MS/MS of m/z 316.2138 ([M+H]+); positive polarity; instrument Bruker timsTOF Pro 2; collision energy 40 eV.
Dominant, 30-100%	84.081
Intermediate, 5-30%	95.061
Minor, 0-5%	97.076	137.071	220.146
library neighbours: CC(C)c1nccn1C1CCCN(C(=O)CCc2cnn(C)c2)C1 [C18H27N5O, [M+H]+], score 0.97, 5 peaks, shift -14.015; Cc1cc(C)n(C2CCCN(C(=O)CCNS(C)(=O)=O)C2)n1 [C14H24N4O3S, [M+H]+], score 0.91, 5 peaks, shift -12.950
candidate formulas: C17H25N5O (+1.9 ppm), C15H30N3O2P (-3.3 ppm), C17H33NS2 (+3.4 ppm); 10 CHNOPSFCl formulas within 10 ppm
formula: C17H25N5O
precursor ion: C17H26N5O+
fragments: 137.071 C7H9N2O+; 95.061 C5H7N2+; 84.081 C5H10N+
diagnostic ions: 84.081 = tetrahydropyridinium (piperidine type)
name: 1-[3-(2-ethyl-1H-imidazol-1-yl)piperidin-1-yl]-3-(1-methyl-1H-pyrazol-4-yl)propan-1-one
smiles: CCc1nccn1C1CCCN(C(=O)CCc2cnn(C)c2)C1
